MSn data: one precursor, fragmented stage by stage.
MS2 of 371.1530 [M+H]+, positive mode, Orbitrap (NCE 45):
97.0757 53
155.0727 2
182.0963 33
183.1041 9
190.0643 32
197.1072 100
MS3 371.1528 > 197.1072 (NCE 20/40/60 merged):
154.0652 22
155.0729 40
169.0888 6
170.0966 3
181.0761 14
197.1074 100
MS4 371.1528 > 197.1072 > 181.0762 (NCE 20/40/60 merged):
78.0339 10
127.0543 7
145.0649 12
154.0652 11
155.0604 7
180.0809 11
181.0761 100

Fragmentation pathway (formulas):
C19H23N4O2S+ -(C6H10N2O2S)-> C13H13N2+ -(CH4)-> C12H9N2+
Formula: C19H22N4O2S. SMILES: Cc1cnn(C)c1S(=O)(=O)N(C)C(C)c1cccc(-c2ccncc2)c1.
